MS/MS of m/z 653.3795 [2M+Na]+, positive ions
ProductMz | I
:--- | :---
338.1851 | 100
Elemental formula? C18H25N3O2
Instrument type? Bruker timsTOF Pro 2
CE: 20/40/60 eV combined
Collision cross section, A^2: 264.9
